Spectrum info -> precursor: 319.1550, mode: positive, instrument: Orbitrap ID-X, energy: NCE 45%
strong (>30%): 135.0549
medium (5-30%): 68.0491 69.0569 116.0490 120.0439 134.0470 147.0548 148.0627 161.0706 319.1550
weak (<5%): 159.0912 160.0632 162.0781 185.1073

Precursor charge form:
[M+H]+
What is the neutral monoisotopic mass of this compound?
318.1481
Annotate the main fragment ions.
161.0706 C9H9N2O+, 148.0627 C8H8N2O+, 135.0549 C7H7N2O+, 134.0470 C7H6N2O+, 120.0439 C7H6NO+, 116.0490 C8H6N+, 69.0569 C4H7N+, 68.0491 C4H6N+
Any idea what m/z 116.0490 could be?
C8H6N+
Identify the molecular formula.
C19H18N4O
Note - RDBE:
13
Predicted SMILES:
c1ccc2nc(N3CCN(Cc4cccc(C#N)c4)CC3)oc2c1
